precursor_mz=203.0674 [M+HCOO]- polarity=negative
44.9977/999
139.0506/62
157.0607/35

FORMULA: C6H10N2O3
SMILES: NC(=O)CN1CC(O)CC1=O
NAME: oxiracetam
INSTRUMENT: Orbitrap ID-X
COLLISION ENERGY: NCE 20%
